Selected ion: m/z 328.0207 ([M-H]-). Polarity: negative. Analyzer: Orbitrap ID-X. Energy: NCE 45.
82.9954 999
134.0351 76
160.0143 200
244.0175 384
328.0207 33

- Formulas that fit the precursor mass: C7H16Cl2F2N3O3P (+1.6 ppm), C12H7ClF3N5O (-3.5 ppm), C15H11N3O2S2 (-3.9 ppm), C7H4F5N7O3 (-4.9 ppm); 48 CHNOPSFCl formulas within 5 ppm
- Elemental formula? C15H11N3O2S2
- Parent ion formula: C15H10N3O2S2-
- Which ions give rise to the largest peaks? 244.0175 C11H6N3O2S-, 82.9954 C4H3S-
- Which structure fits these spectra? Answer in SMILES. O=C(Nc1cccc(NC(=O)c2cccs2)n1)c1cccs1
